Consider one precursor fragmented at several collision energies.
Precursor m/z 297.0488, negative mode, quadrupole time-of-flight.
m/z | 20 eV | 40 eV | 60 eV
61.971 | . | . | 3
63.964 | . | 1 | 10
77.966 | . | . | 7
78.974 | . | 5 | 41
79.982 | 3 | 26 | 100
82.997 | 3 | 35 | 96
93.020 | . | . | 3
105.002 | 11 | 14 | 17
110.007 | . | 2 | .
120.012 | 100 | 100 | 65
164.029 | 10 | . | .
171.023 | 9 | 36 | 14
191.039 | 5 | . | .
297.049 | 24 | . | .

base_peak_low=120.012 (C3H6NO2S-); base_peak_high=79.982 (H2NO2S-)
adduct	[M-H]-
fragments	120.012 C3H6NO2S-, 105.002 C3H5O2S-, 82.997 C4H3S-, 79.982 H2NO2S-, 78.974 HNO2S-, 63.964 O2S-
formula	C11H14N4O2S2
smiles	O=S(=O)(NCc1cn(Cc2cccs2)nn1)C1CC1
